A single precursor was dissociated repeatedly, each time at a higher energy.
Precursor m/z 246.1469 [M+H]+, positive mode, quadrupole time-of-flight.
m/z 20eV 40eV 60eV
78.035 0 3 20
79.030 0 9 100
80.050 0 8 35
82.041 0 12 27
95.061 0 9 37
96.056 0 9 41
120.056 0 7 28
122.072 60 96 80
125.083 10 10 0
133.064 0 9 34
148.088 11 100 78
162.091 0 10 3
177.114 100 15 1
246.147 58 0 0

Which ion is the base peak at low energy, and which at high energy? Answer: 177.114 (C9H13N4+) and 79.030 (C4H3N2+), respectively.
fragments: 177.114 C9H13N4+; 162.091 C8H10N4+; 148.088 C8H10N3+; 133.064 C7H7N3+; 125.083 C5H9N4+; 122.072 C6H8N3+; 120.056 C6H6N3+; 96.056 C4H6N3+
formula: C11H15N7
smiles: N1(c2ncccn2)CCN(Cc2nc[nH]n2)CC1
